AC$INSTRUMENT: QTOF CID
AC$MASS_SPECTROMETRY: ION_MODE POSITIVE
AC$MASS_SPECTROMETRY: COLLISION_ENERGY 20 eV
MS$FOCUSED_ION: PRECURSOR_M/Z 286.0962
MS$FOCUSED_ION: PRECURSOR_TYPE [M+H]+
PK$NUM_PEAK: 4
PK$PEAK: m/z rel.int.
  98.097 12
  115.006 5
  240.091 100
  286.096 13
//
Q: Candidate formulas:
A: C9H17ClFN3O4 (-0.8 ppm), C7H13F2N5O5 (+1.6 ppm), C12H16ClN3O3 (+3.2 ppm), C10H20FNO3S2 (+7.2 ppm); 29 CHNOPSFCl formulas within 10 ppm
Q: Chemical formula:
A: C12H16ClN3O3
Q: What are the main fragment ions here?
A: 240.091 C11H15ClN3O+; 115.006 C4H4ClN2+; 98.097 C6H12N+
Q: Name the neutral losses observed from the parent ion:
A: CH2O2 (formic acid (or H2O + CO)) to 240.091
Q: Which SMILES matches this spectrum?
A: CC1(C)CCN(C(=O)Cn2cc(Cl)cn2)C1C(=O)O
